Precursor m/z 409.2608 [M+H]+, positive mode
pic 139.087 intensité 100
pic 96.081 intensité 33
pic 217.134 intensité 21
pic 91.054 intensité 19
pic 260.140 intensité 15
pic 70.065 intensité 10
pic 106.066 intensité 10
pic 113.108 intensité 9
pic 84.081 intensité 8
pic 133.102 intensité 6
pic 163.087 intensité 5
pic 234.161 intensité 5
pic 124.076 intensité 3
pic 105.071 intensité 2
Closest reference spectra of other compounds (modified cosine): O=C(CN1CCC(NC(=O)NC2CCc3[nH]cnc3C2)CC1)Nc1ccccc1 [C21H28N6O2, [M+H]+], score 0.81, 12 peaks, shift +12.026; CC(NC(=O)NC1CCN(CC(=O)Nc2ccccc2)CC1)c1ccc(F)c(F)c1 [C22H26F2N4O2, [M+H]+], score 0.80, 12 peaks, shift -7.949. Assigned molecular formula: C24H32N4O2. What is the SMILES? CC(C)C(NC(=O)NC1CCN(CC(=O)Nc2ccccc2)CC1)c1ccccc1. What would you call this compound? 2-(4-{[(2-methyl-1-phenylpropyl)carbamoyl]amino}piperidin-1-yl)-N-phenylacetamide. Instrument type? Bruker timsTOF Pro 2. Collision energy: 40 eV. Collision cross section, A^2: 209.6.
